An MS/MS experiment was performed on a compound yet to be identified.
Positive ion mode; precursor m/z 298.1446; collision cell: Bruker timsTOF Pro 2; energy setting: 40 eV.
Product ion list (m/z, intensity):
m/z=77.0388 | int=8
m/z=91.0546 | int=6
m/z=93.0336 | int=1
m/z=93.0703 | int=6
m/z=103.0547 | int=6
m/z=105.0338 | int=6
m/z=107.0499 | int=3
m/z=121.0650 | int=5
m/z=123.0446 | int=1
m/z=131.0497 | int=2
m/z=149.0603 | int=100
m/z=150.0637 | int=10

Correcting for [M+H]+, the parent compound comes out at 298.1446 - 1.0073 = 297.1373 Da.
Candidate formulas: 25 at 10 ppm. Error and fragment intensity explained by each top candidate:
C11H19N7OS +0.5 ppm, 93%
C15H20FNO4 -1.1 ppm, 93%
C18H19NO3 +2.8 ppm, 93%
Candidate C18H19NO3 preferred (+2.8 ppm, RDBE 10); candidates such as C11H19N7OS achieve the same coverage only with more heteroatom kinds.
Candidate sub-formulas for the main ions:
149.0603 C9H9O2+, loss of C9H11NO
121.0650 C8H9O+, loss of C10H11NO2
105.0338 C7H5O+, loss of C11H15NO2
103.0547 C8H7+, loss of C10H13NO3
93.0703 C7H9+, loss of C11H11NO3
91.0546 C7H7+, loss of C11H13NO3; benzyl/tropylium
77.0388 C6H5+, loss of C12H15NO3; phenyl
Fragmentation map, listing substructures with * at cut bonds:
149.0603 *Cc1cccc2c1OCCO2
121.0650 *C1Cc2ccccc2O1
105.0338 *Cc1ccccc1O*
93.0703 *Cc1ccccc1*
Which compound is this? [(2,3-dihydro-1,4-benzodioxin-5-yl)methyl][(2,3-dihydro-1-benzofuran-2-yl)methyl]amine, C18H19NO3, SMILES c1ccc2c(c1)CC(CNCc1cccc3c1OCCO3)O2.
